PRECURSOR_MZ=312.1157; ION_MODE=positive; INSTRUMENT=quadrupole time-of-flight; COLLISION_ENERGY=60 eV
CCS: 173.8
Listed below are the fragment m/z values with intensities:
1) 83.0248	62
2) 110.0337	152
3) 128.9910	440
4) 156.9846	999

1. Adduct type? [M+H-H2O]+
2. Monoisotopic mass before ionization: 329.1194
3. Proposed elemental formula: C16H21ClFNO3
4. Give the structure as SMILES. CC(C)(CNC(=O)c1cc(Cl)ccc1F)C1(O)CCOCC1
